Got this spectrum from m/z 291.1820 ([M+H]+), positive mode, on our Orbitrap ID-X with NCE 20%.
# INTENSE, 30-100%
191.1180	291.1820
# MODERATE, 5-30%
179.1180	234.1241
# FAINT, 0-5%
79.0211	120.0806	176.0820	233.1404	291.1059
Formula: C15H22N4O2
Smiles: CC1CN(c2ccc(CNC(=O)NC3CC3)cn2)CCO1
